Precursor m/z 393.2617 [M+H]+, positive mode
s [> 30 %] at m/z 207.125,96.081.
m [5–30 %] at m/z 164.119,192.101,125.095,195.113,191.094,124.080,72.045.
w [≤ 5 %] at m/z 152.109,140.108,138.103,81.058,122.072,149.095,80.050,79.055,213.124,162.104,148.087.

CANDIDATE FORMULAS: C19H32N6O3 (+2.1 ppm), C23H36O5 (-4.7 ppm), C14H30F2N10O (-7.1 ppm), C20H37FO6 (-7.6 ppm); 33 CHNOPSFCl formulas within 10 ppm
FORMULA: C19H32N6O3
FRAGMENTS: 207.125 C10H15N4O+, 195.113 C10H15N2O2+, 192.101 C11H14NO2+, 191.094 C9H11N4O+, 164.119 C9H14N3+, 125.095 C8H13O+, 96.081 C6H10N+, 72.045 C3H6NO+
RDBE: 7
GROUPS: amide; alcohol; urea; piperidine
SMILES: CC(C)c1nnc2n1CC(NC(=O)N1CCCC(O)(CC(=O)N(C)C)C1)CC2
INSTRUMENT: Bruker timsTOF Pro 2
COLLISION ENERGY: 60 eV
CCS: 192.1
